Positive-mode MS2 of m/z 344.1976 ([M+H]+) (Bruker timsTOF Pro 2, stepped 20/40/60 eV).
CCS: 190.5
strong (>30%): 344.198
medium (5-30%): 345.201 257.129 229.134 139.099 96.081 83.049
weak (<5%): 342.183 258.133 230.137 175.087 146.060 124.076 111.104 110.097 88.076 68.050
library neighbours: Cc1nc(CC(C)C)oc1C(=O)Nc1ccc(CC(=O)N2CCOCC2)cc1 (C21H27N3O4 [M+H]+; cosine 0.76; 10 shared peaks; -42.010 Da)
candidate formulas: C19H25N3O3 (+2.1 ppm), C9H23F2N9O3 (+3.3 ppm), C19H25F4N (-5.8 ppm), C12H22FN9O2 (+6.6 ppm); 40 CHNOPSFCl formulas within 10 ppm
formula: C19H25N3O3
groups: amide; tertiary amine; nitrile; benzene ring; morpholine; pyrrolidine
smiles: C(COc1ccc(C#N)cc1)N1CC(C)C(C(=O)N2CCOCC2)C1
